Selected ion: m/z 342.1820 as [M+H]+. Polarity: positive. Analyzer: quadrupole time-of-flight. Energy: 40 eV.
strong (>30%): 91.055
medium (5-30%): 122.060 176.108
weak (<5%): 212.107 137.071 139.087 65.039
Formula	C19H23N3O3
Smiles	c1ccccc1CN1CCOC(C(=O)NCc2cccc(OC)n2)C1
